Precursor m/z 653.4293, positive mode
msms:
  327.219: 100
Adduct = [2M+H]+
Formula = C19H26N4O
Fragments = 327.219 C19H27N4O+
Rdbe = 9
Smiles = CC1(c2ccccc2)CCCN(C(=O)c2ncn(C(C)(C)C)n2)C1
Name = 1-(1-tert-butyl-1H-1,2,4-triazole-3-carbonyl)-3-methyl-3-phenylpiperidine
Instrument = Bruker timsTOF Pro 2
Collision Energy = 20 eV
Ccs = 258.1
